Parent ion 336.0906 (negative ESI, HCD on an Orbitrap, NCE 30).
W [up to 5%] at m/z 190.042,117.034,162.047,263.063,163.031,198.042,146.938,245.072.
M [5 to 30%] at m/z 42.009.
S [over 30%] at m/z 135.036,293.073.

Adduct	[M-H]-
Candidate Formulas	C17H12FN5O2 (+1.1 ppm), C9H22ClF2N5S2 (+1.6 ppm), C14H16ClF4N3 (+2.9 ppm), C20H11N5O (+4.5 ppm); 36 CHNOPSFCl formulas within 5 ppm
Formula	C17H12FN5O2
Smiles	c1ccc2cc(C(=O)NCc3nnnn3-c3ccc(F)cc3)oc2c1
